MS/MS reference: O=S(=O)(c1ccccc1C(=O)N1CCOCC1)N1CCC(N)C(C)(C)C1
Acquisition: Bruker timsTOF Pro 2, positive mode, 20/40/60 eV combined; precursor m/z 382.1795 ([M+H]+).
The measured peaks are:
"MZ","int"
"77.039","6"
"105.034","10"
"112.112","7"
"168.996","21"
"210.023","12"
"254.049","100"
"256.048","6"
"382.180","42"
